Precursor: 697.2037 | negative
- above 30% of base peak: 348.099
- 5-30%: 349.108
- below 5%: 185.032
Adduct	[2M-H]-
Formula	C19H15N3O4
Fragments	348.099 C19H14N3O4-
Instrument	Bruker timsTOF Pro 2
Collision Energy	20 eV
Ccs	257.2
